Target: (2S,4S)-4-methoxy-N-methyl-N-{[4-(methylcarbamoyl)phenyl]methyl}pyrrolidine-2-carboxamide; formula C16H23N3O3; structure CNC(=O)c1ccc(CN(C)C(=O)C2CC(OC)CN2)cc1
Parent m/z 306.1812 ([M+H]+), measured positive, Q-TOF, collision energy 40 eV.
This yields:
Strong, above 30% of base peak: m/z 68.0496, 100.0758, 120.0810, 142.0654, 148.0760
Medium, 5-30%: m/z 169.0762, 181.0769, 182.0830, 187.0869, 199.0862, 223.1230, 241.1331
Weak, below 5%: m/z 158.0848, 179.1175, 211.1225
CCS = 179.4
